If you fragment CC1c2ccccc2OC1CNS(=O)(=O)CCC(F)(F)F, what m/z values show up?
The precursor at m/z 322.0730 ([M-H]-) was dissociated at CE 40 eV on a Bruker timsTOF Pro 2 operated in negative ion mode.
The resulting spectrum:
162.0927 100
160.0767 32
149.0612 22
135.0816 5
133.0658 17
121.0664 38
119.0505 48
75.9862 5
